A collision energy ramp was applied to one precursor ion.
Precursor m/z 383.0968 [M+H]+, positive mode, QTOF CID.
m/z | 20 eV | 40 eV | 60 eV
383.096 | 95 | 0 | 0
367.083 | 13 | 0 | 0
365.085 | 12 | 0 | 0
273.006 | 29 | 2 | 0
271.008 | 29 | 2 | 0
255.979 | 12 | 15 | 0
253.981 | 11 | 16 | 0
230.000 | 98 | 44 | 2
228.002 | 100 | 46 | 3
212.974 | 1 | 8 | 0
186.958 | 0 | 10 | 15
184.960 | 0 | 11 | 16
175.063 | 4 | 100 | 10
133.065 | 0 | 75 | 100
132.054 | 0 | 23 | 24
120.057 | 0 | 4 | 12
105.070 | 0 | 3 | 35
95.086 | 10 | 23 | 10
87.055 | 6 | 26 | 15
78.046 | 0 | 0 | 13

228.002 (C9H11BrNO+) rules the low-energy spectrum, and 133.065 (C9H9O+) rules the high-energy one.
{"fragments": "365.085 C17H22BrN2O2+, 271.008 C10H12BrN2O2+, 253.981 C10H9BrNO2+, 228.002 C9H11BrNO+, 184.960 C7H6BrO+, 175.063 C10H9NO2+, 133.065 C9H9O+, 120.057 C8H8O+", "formula": "C17H23BrN2O3", "smiles": "C1(NC(=O)N2CCOc3cc(Br)ccc3C2)CCCC1CCO", "name": "8-bromo-N-[2-(2-hydroxyethyl)cyclopentyl]-2,3,4,5-tetrahydro-1,4-benzoxazepine-4-carboxamide"}
